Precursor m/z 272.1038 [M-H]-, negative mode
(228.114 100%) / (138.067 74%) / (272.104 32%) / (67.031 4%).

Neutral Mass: 273.1113
Formula: C14H15N3O3
Precursor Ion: C14H14N3O3-
Fragments: 228.114 C13H14N3O-, 138.067 C6H8N3O-, 67.031 C3H3N2-
Smiles: CC(C(=O)NCc1ccc(C(=O)O)cc1)n1cccn1
Instrument: Bruker timsTOF Pro 2
Collision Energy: stepped 20/40/60 eV
Ccs: 174.7
